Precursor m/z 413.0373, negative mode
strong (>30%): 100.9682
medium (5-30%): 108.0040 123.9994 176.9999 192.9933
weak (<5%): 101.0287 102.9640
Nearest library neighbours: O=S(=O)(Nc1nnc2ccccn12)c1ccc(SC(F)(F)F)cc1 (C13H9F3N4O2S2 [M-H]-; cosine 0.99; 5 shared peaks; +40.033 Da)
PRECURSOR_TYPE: [M-H]-
Elemental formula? C16H13F3N4O2S2
Detected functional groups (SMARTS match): sulfonamide, thioether, benzene ring, trifluoromethyl
Annotation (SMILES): O=S(=O)(Nc1cn(Cc2ccccc2)nn1)c1ccc(SC(F)(F)F)cc1
Instrument: Bruker timsTOF Pro 2
Collision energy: 60 eV
Collision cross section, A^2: 190.3
